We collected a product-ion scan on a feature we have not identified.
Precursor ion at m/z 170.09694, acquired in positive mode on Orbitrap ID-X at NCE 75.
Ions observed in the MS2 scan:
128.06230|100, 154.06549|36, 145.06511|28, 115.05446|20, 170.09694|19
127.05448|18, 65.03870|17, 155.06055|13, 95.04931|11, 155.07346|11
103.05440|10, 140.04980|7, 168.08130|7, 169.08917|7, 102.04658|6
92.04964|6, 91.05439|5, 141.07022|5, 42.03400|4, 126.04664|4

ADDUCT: [M]+
FORMULA: C12H12N+
NAME: Cyperquat
SMILES: C[n+]1ccc(-c2ccccc2)cc1
